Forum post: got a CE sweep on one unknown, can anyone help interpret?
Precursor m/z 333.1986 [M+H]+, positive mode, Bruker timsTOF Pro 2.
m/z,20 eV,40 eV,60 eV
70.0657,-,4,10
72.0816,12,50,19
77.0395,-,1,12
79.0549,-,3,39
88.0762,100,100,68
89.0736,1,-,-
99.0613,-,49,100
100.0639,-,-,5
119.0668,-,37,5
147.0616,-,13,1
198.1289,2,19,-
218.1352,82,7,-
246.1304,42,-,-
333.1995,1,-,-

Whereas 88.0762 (C4H10NO+) is the most intense fragment under gentle conditions, 99.0613 (C6H8F+) prevails under harsh ones.
Fragment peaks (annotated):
246.1304 C12H18F2NO2+, 218.1352 C11H18F2NO+, 198.1289 C11H17FNO+, 147.0616 C7H9F2O+, 119.0668 C6H9F2+, 99.0613 C6H8F+, 88.0762 C4H10NO+, 72.0816 C4H10N+
Molecular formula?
C16H26F2N2O3
Suggested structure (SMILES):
CC(C)C(NC(=O)C1CCC(F)(F)CC1)C(=O)N1CCOCC1
